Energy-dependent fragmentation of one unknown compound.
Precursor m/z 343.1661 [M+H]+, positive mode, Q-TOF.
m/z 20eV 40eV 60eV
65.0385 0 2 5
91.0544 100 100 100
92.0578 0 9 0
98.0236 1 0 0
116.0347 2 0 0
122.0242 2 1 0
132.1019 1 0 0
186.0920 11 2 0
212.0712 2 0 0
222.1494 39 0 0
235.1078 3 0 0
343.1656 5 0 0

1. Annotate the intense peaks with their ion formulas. 186.0920 C12H12NO+, 91.0544 C7H7+
2. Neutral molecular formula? C19H22N2O4
3. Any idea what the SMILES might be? CC(C)N(CCC(=O)O)C(=O)c1ccc(OCc2ccccc2)nc1
4. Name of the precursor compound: 3-{1-[6-(benzyloxy)pyridin-3-yl]-N-(propan-2-yl)formamido}propanoic acid
